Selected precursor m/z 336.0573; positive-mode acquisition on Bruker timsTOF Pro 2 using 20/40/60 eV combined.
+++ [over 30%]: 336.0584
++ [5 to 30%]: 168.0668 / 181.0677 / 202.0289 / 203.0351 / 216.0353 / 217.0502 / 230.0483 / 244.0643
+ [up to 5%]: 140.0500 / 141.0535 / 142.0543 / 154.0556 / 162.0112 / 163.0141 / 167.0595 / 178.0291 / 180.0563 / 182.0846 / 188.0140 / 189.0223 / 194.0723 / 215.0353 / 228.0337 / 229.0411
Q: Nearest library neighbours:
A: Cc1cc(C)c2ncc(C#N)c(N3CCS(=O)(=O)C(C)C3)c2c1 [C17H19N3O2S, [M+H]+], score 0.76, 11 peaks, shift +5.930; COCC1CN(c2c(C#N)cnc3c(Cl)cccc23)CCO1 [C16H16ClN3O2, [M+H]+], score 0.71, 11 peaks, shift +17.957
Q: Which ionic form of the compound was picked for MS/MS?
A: [M+H]+
Q: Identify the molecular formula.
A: C15H14ClN3O2S
Q: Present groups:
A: sulfone, nitrile, benzene ring, pyridine, aryl chloride
Q: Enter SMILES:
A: CC1CN(c2c(C#N)cnc3ccc(Cl)cc23)CCS1(=O)=O
Q: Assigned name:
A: 6-chloro-4-(2-methyl-1,1-dioxo-1lambda6-thiomorpholin-4-yl)quinoline-3-carbonitrile
